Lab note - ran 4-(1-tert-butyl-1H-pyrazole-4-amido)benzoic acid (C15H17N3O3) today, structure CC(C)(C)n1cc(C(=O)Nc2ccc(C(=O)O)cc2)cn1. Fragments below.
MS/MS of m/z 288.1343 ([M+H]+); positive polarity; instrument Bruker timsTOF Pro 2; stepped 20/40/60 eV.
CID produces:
mass/charge: 77.0389,92.0500,94.0654,95.0244,120.0453,138.0562,151.0878,188.0352,214.0615,232.0724,288.1347
Height: 4.5,2.0,15.8,64.6,10.6,3.3,2.0,3.4,4.1,100.0,37.5
annotation: C6H5+,C6H6N+,C6H8N+,C4H3N2O+,C7H6NO+,C7H8NO2+,C8H11N2O+,-,C11H8N3O2+,C11H10N3O3+,C15H18N3O3+
CCS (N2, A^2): 175.8
